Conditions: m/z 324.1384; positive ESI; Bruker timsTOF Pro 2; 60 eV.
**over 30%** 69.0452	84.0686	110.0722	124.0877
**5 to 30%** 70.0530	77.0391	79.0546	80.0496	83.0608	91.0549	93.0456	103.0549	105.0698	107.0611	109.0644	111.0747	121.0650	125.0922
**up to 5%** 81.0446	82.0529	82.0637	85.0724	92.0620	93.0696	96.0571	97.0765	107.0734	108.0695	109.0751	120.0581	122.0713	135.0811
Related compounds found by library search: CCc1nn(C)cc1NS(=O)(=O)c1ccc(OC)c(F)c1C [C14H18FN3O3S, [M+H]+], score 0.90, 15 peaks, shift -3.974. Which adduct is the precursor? [M+H]+. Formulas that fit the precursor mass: C15H21N3O3S (+2.4 ppm), C14H23ClFNO4 (+3.6 ppm), C13H20F3N3OS (+9.9 ppm); 42 CHNOPSFCl formulas within 10 ppm. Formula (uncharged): C15H21N3O3S. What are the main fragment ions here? 124.0877 C6H10N3+, 110.0722 C5H8N3+, 91.0549 C7H7+. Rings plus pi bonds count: 7. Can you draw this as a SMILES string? CCc1nn(C)cc1NS(=O)(=O)c1cc(C)c(OC)cc1C.
